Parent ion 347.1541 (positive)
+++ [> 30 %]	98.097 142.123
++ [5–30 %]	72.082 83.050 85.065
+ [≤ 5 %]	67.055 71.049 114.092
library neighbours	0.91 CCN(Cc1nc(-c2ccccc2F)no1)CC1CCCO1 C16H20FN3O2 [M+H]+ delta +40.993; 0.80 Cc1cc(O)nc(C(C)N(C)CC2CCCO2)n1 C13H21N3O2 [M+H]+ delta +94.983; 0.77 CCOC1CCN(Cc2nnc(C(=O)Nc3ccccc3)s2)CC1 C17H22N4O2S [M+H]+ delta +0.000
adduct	[M+H]+
formula	C17H22N4O2S
precursor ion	C17H23N4O2S+
fragments	142.123 C8H16NO+; 98.097 C6H12N+; 85.065 C5H9O+
name	5-({ethyl[(oxolan-2-yl)methyl]amino}methyl)-N-phenyl-1,3,4-thiadiazole-2-carboxamide
smiles	C(C1CCCO1)N(CC)Cc1nnc(C(=O)Nc2ccccc2)s1
instrument	Bruker timsTOF Pro 2
collision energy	60 eV
ccs	190.7
